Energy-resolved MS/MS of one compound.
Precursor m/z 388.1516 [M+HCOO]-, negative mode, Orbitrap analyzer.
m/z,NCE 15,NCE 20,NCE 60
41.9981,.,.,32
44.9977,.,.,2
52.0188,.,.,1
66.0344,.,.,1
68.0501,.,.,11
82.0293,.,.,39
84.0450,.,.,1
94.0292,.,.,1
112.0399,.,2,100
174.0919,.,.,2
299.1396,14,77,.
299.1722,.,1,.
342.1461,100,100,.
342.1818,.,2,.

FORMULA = C18H21N3O4
SMILES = O=C(NCc1cn(CCO)c(=O)[nH]c1=O)c1ccc2c(c1)CCCC2
